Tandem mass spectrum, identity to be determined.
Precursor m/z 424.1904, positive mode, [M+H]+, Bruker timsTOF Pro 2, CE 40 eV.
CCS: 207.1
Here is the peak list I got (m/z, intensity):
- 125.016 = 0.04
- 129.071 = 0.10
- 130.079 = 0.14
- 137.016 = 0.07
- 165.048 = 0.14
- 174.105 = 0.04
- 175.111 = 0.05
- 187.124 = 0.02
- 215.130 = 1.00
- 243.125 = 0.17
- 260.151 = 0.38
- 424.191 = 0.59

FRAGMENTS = 260.151 C13H18N5O+; 243.125 C13H15N4O+; 215.130 C12H15N4+
FORMULA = C23H26ClN5O
RDBE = 13
GROUPS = amide, benzene ring, pyrazole, pyrimidine, aryl chloride
SMILES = Cc1cc(C)nc(-n2nc(C)c(CC(=O)NCC3(c4ccccc4Cl)CC3)c2C)n1
